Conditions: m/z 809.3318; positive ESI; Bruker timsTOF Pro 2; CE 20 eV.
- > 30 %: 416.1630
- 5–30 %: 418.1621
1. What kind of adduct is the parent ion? [2M+Na]+
2. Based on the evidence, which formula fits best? C19H27N3O4S
